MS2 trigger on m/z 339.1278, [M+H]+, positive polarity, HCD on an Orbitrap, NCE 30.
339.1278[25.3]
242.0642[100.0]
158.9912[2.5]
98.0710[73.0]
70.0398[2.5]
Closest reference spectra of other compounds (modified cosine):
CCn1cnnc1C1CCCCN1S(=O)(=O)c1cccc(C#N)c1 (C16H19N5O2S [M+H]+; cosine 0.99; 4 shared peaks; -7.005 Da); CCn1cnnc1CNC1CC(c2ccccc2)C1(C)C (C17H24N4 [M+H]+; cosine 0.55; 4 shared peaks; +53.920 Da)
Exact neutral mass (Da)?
338.1213
Top-ranked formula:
C15H19FN4O2S
What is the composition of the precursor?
C15H20FN4O2S+
RDBE:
8
Structure, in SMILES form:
CCn1cnnc1C1CCCCN1S(=O)(=O)c1ccccc1F
Molecule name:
2-(4-ETHYL-4H-1,2,4-TRIAZOL-3-YL)-1-(2-FLUOROBENZENESULFONYL)PIPERIDINE
